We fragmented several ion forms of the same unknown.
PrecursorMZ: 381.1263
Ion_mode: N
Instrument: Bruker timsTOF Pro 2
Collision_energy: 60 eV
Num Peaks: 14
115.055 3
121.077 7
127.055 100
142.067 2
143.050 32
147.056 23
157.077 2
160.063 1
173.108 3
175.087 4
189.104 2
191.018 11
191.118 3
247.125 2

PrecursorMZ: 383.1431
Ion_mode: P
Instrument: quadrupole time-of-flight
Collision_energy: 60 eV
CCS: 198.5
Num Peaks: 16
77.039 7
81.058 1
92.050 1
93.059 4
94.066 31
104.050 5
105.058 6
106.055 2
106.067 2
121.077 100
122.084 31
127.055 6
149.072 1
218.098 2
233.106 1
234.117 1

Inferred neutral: 382.1336 from 381.1263 as [M-H]-; 382.1358 from 383.1431 as [M+H]+
formula	C21H22N2O3S
fragments	from the [M+H]+ precursor, 127.055 C10H7+, 122.084 C7H10N2+, 121.077 C7H9N2+, 105.058 C7H7N+, 77.039 C6H5+
smiles	CCCC(=O)Nc1cccc(NS(=O)(=O)c2ccc3ccccc3c2)c1C
